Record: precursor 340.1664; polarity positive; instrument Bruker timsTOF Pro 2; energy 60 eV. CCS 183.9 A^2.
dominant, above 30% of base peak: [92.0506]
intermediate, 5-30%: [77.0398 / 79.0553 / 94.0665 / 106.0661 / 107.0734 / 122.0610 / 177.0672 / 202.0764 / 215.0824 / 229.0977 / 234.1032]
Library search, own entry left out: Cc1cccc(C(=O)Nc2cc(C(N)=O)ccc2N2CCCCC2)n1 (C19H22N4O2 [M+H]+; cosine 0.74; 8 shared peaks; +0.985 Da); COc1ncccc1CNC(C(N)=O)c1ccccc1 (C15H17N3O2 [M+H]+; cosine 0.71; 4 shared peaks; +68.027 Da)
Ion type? [M+H]+
Formula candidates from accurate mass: C19H21N3O3 (+2.5 ppm), C18H26ClNO3 (-2.9 ppm), C14H22ClN7O (+5.0 ppm), C15H27ClFNO4 (-6.3 ppm), C9H25N9OS2 (-9.5 ppm); 44 CHNOPSFCl formulas within 10 ppm
Elemental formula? C19H21N3O3
Peak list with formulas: 215.0824 C12H11N2O2+; 177.0672 C9H9N2O2+; 122.0610 C7H8NO+; 107.0734 C7H9N+; 106.0661 C7H8N+; 94.0665 C6H8N+; 92.0506 C6H6N+; 77.0398 C6H5+
Identify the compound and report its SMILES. COC(=O)c1ccc(N2CCCC2)c(NC(=O)c2cccc(C)n2)c1
